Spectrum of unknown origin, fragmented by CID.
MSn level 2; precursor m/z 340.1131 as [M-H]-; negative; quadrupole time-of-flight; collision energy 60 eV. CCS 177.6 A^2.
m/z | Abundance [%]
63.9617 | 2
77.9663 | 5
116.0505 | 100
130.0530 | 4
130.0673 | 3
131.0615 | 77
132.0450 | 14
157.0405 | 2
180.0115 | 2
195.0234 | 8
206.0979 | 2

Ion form [M-H]-; neutral M computed as 340.1131 + 1.0073 = 341.1204.
Taking C18H19N3O2S from the 63 candidates at 10 ppm (+1.7 ppm error, RDBE 11).
Here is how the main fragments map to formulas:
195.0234 C8H7N2O2S-, loss of C10H11N
130.0673 C9H8N-, loss of C9H10N2O2S
116.0505 C8H6N-, loss of C10H12N2O2S
77.9663 NO2S-, loss of C18H18N2
These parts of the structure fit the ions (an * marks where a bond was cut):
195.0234 *NS(=O)(=O)c1cccc(C)c1C#N
130.0673 *CNCC(*)c1ccccc1
116.0505 *c1cccc(C)c1C#N
77.9663 *NS(*)(=O)=O
Identity: rac-2-cyano-3-methyl-N-[(3R,4S)-4-phenylpyrrolidin-3-yl]benzene-1-sulfonamide, C18H19N3O2S, structure Cc1cccc(S(=O)(=O)NC2CNCC2c2ccccc2)c1C#N.
